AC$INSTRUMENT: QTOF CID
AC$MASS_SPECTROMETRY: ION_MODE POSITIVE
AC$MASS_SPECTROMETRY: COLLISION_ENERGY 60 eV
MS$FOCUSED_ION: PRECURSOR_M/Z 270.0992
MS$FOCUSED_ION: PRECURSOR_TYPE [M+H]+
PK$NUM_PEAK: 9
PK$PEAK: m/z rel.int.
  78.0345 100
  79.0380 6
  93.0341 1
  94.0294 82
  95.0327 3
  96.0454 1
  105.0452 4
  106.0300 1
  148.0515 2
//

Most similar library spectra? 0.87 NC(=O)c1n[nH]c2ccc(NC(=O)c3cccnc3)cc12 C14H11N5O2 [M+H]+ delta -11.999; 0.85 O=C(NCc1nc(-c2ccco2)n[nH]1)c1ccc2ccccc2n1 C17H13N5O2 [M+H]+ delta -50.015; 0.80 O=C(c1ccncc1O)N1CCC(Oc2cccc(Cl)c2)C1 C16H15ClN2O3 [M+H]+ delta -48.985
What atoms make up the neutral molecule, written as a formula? C13H11N5O2
Composition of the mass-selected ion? C13H12N5O2+
Peak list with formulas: 105.0452 C6H5N2+, 78.0345 C5H4N+
Best-matching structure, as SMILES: O=C(NCc1nc(-c2ccco2)n[nH]1)c1ccccn1
